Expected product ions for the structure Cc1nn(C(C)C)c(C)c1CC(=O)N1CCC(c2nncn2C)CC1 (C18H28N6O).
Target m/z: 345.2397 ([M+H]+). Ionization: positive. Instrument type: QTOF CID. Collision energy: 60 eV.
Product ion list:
large [above 30% of base peak]: 109.076 167.130 | medium [5-30%]: 82.065 150.103 165.114 | small [below 5%]: 68.050 84.056 151.124
CCS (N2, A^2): 179.3
